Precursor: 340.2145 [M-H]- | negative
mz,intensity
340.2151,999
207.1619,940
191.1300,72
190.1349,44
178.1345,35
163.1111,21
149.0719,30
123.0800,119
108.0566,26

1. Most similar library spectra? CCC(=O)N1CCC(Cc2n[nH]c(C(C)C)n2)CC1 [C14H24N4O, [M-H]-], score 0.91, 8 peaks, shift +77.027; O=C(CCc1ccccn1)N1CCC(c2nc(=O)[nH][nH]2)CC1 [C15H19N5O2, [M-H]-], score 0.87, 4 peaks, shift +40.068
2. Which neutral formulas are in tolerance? C19H27N5O (+0.6 ppm), C15H32FNO6 (+1.2 ppm), C18H31NO5 (+4.6 ppm), C16H31N5OS (-9.2 ppm); 19 CHNOPSFCl formulas within 10 ppm
3. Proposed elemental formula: C19H27N5O
4. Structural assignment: CC(C)c1nc(CC2CCN(C(=O)CCc3ccncc3)CC2)n[nH]1
5. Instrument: Bruker timsTOF Pro 2
6. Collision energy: 20/40/60 eV combined
7. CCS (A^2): 191.6
